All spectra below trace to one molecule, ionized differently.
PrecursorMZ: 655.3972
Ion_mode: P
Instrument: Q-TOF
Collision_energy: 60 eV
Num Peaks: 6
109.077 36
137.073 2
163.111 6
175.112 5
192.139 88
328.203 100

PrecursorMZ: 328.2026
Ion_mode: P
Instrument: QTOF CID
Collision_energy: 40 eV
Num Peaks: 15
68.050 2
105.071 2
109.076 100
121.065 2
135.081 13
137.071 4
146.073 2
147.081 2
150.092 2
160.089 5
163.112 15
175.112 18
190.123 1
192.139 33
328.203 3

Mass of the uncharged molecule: 327.1950 from 655.3972 as [2M+H]+, 327.1953 from 328.2026 as [M+H]+.
Q: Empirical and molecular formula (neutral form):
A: C19H25N3O2
Q: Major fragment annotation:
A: from the [M+H]+ precursor, 192.139 C12H18NO+; 175.112 C12H15O+; 163.112 C11H15O+; 135.081 C9H11O+; 109.076 C6H9N2+
Q: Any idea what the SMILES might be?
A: c1cc2c(cc1OC)C(C)CN(C(=O)Cc1c(C)n[nH]c1C)CC2
